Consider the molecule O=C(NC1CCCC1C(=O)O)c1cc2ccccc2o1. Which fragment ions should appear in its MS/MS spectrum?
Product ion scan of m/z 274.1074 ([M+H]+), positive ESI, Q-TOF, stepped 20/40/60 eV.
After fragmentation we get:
65.038:25 67.054:87 89.039:156 95.049:999 145.029:183 162.056:75 256.097:406
